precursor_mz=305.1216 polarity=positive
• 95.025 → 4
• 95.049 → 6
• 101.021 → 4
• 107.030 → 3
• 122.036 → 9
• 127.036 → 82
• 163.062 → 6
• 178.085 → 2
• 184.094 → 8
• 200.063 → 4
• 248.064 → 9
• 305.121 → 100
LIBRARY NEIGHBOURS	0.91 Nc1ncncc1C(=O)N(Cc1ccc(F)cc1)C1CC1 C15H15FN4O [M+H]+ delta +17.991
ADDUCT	[M+H]+
FORMULA	C15H14F2N4O
SMILES	Nc1ncncc1C(=O)N(Cc1ccc(F)cc1F)C1CC1
INSTRUMENT	Bruker timsTOF Pro 2
COLLISION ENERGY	20/40/60 eV combined
CCS	168.0
